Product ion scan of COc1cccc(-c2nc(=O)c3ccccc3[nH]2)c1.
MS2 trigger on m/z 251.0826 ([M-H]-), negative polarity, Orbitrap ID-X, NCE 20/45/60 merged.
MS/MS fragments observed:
strong (>30%): 208.0630 236.0578 251.0826
medium (5-30%): 180.0683 207.0553
